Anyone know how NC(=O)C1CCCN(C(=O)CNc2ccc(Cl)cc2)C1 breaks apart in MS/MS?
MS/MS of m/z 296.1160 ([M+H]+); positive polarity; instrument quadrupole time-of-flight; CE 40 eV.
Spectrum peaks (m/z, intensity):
# +++ 30-100%
140.027 [C7H7ClN+]
# ++ 5-30%
84.081 [C5H10N+]; 100.076 [C5H10NO+]; 105.057 [C7H7N+]; 112.076 [C6H10NO+]; 129.103 [C6H13N2O+]; 137.035 [C6H5N2O2+]
# + 0-5%
77.039 [C6H5+]; 104.050 [C7H6N+]; 111.000 [C6H4Cl+]; 152.072 [C8H10NO2+]
